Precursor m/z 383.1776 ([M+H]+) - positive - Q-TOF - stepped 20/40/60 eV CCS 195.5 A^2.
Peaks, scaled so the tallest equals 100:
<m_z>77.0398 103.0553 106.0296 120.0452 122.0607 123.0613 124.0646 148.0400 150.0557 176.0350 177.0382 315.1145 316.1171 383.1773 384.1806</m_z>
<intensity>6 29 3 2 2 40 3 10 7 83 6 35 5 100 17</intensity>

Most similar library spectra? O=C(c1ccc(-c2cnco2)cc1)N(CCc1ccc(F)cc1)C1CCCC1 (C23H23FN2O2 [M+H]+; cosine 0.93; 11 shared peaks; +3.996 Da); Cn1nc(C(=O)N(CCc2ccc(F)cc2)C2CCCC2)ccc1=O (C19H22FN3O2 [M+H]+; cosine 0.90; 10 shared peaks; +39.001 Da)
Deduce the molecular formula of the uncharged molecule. C22H23FN2O3
Compound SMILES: O=C1COc2cc(C(=O)N(CCc3ccc(F)cc3)C3CCCC3)ccc2N1
Title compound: N-cyclopentyl-N-[2-(4-fluorophenyl)ethyl]-3-oxo-3,4-dihydro-2H-1,4-benzoxazine-7-carboxamide
